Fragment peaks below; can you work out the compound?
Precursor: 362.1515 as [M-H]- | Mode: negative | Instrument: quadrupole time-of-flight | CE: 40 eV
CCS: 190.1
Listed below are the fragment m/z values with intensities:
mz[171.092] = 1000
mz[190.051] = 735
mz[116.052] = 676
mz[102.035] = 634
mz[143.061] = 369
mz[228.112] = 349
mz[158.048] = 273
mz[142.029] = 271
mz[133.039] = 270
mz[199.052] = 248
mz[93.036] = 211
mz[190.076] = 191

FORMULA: C21H21N3O3
GROUPS: amide; phenol; nitrile; benzene ring
SMILES: N#Cc1ccc(CN(C(=O)CNC(=O)Cc2ccc(O)cc2)C2CC2)cc1
